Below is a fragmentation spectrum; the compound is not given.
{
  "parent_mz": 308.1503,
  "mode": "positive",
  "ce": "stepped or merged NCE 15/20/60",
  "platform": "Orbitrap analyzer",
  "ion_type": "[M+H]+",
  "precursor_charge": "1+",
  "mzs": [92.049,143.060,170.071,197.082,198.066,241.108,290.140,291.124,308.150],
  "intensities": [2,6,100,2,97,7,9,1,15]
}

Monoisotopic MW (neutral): 307.1433. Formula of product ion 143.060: C9H7N2+. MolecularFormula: C17H17N5O. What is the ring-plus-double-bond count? 12. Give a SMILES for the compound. O=C(NCCn1cccc1)c1cccc(Nc2ncccn2)c1.
